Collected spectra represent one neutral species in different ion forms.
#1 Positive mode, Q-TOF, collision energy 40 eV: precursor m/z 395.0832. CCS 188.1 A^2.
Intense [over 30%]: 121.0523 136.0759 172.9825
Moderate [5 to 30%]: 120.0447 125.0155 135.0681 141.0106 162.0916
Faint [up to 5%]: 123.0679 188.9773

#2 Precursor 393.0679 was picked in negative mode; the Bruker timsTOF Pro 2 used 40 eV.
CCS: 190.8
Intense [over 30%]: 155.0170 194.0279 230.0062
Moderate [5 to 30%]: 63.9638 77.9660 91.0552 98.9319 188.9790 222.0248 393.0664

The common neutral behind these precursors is 394.0759 from 395.0832 as [M+H]+, 394.0752 from 393.0679 as [M-H]-.
FORMULA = C18H19ClN2O4S
FRAGMENTS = from the [M-H]- precursor, 222.0248 C10H8NO3S-, 194.0279 C9H8NO2S-, 155.0170 C7H7O2S-, 77.9660 NO2S-, 63.9638 O2S-
SMILES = COc1ccccc1N1CCC(NS(=O)(=O)c2ccc(C)cc2Cl)C1=O
